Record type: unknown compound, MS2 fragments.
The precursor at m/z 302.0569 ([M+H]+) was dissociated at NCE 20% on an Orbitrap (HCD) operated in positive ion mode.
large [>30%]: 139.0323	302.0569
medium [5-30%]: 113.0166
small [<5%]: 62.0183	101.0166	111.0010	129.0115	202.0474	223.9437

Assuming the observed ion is [M+H]+, M is 302.0569 - 1.0073 = 301.0496 Da.
Searched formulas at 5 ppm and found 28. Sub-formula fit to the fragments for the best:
C12H10F3N3OS -0.1 ppm, 95%
C10H7N9OS +0.7 ppm, 95%
C9H11F4N3O2S -3.9 ppm, 95%
Candidates C12H10F3N3OS and C10H7N9OS explain the spectrum equally; C12H10F3N3OS is correct (-0.1 ppm, RDBE 8).
Main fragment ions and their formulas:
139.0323 C6H7N2S+, loss of C6H4F3NO
113.0166 C4H5N2S+, loss of C8H6F3NO
Taken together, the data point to FC(F)(F)c1cc(OC2CN(c3nccs3)C2)ccn1 (C12H10F3N3OS).
